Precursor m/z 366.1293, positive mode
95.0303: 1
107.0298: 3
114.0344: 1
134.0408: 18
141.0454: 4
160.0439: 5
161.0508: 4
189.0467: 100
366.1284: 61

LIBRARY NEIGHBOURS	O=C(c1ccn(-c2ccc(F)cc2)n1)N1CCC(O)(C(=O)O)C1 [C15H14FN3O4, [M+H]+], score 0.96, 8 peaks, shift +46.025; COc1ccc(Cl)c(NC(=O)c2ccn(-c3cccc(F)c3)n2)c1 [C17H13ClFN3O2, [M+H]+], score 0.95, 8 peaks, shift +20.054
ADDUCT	[M+H]+
NEUTRAL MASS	365.1209
CANDIDATE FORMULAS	C16H19N3O7 (-0.8 ppm), C17H20FN3O3S (+3.0 ppm), C19H18F3NO3 (-5.1 ppm), C10H20F4N5O3P (-5.4 ppm), C11H21FN7O2PS (+5.8 ppm); 99 CHNOPSFCl formulas within 10 ppm
FORMULA	C17H20FN3O3S
GROUPS	amide; sulfone; benzene ring; piperidine; pyrazole; aryl fluoride
SMILES	CS(=O)(=O)CC1CCCN(C(=O)c2ccn(-c3ccc(F)cc3)n2)C1
INSTRUMENT	Bruker timsTOF Pro 2
COLLISION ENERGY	stepped 20/40/60 eV
CCS	256.8
